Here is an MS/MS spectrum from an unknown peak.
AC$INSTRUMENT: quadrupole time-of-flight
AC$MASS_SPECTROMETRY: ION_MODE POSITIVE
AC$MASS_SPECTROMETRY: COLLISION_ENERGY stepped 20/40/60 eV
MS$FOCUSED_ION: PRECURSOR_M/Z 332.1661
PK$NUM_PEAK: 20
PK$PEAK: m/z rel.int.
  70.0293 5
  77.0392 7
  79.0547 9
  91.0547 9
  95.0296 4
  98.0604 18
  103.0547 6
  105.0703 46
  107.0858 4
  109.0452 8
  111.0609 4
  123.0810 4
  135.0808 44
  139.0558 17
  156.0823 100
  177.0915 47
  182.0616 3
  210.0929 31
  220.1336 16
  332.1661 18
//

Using [M+H]+, the arithmetic 332.1661 - 1.0073 gives 331.1588 Da for M.
formula_candidates=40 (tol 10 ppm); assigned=C19H22FNO3; error=+1.4 ppm; rdbe=9
Taking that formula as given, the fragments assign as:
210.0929 C11H13FNO2+, loss of C8H10O
177.0915 C11H13O2+, loss of C8H10FNO
156.0823 C8H11FNO+, loss of C11H12O2
135.0808 C9H11O+, loss of C10H12FNO2
105.0703 C8H9+, loss of C11H14FNO3
It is 3-(2,5-dimethylphenoxy)-N-[2-(2-fluorophenoxy)ethyl]propanamide, C19H22FNO3; SMILES string O(CCC(=O)NCCOc1ccccc1F)c1cc(C)ccc1C.
